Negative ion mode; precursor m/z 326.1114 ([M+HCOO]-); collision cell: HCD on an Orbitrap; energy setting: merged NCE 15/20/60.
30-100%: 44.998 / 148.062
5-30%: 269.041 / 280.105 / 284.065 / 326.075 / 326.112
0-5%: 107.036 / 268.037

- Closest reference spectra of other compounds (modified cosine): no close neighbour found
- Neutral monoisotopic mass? 281.1124
- Formulas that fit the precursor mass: C8H16FN5O5 (-1.2 ppm), C11H15N5O4 (+2.8 ppm), C9H20N3O5P (-3.1 ppm), C10H20ClN3O4 (-3.7 ppm), C9H20FN5S2 (-4.3 ppm); 10 CHNOPSFCl formulas within 5 ppm
- Proposed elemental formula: C11H15N5O4
- Write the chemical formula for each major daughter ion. 280.105 C11H14N5O4-
- Chemical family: Nucleosides, nucleotides, and analogues > Purine nucleosides
- Connectivity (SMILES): Cc1nc(N)c2ncn(C3OC(CO)C(O)C3O)c2n1
- Name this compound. 2-Methyladenosine
